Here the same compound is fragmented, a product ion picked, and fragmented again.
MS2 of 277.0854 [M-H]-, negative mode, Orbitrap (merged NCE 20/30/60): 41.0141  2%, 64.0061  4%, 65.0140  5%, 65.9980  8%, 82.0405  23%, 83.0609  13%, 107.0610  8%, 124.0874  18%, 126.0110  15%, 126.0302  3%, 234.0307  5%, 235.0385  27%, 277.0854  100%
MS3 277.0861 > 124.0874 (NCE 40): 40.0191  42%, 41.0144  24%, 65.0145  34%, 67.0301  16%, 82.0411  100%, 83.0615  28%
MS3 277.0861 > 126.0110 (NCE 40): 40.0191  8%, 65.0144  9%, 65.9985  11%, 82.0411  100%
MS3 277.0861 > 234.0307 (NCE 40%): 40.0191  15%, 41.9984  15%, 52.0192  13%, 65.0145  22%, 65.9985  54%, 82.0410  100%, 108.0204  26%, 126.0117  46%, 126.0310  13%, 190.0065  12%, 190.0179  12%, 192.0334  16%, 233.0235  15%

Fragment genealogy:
C13H14ClN4O- -(C7H4ClNO)-> C6H10N3-
C13H14ClN4O- -(C7H9N3O)-> C6H5ClN-
C13H14ClN4O- -(C3H7)-> C10H7ClN4O-
Determine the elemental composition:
C13H15ClN4O
Inferred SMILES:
N(C(=O)c1cnn(C(C)C)c1N)c1ccc(Cl)cc1
